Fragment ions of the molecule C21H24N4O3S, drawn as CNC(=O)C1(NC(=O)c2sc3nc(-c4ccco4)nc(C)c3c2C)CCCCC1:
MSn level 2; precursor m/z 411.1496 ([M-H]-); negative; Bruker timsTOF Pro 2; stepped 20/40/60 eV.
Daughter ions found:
181.0983	47	C9H13N2O2-
186.0251	3
199.0339	5	C11H7N2S-
200.0414	4	C11H8N2S-
201.0490	10	C11H9N2S-
227.0289	4	C12H7N2OS-
229.0443	100	C12H9N2OS-
411.1498	20	C21H23N4O3S-
Collision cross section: 206.9
